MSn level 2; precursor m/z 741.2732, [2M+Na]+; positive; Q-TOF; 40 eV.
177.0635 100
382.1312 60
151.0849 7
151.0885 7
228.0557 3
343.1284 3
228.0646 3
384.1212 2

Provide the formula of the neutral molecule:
C17H21N5O2S
Formula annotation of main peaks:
177.0635 C7H10N2NaO2+; 151.0849 C6H12N2NaO+
Structure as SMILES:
Cc1cc(C)cc(-c2nnc(NC(=O)NC3CCC(=O)N(C)C3)s2)c1
